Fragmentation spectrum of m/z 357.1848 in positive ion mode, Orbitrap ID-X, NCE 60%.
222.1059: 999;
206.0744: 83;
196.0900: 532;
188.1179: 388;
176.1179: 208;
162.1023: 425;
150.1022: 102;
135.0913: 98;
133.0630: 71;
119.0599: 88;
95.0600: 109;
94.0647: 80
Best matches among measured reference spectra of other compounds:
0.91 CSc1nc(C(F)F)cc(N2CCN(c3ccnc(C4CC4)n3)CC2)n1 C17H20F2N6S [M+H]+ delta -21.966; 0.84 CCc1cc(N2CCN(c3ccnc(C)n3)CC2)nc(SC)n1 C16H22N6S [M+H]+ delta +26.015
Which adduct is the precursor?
[M+H]+
Suggest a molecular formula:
C18H24N6S
Lost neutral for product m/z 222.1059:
C7H9N3
Connectivity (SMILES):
CSc1nc(C)c(C)c(N2CCN(c3ccnc(C4CC4)n3)CC2)n1
